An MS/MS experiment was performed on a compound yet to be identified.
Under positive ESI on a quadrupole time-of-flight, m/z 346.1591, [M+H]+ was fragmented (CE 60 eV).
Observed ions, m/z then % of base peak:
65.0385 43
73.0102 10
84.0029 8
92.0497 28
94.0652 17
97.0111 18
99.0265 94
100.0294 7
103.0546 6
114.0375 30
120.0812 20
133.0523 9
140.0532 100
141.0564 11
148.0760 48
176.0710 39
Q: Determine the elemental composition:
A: C18H23N3O2S
Q: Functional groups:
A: amide, benzene ring, thiazole
Q: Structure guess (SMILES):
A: CCC(=O)Nc1cccc(C(=O)N(C)C(C)c2sc(C)nc2C)c1
Q: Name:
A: N-[1-(2,4-dimethyl-1,3-thiazol-5-yl)ethyl]-N-methyl-3-propanamidobenzamide
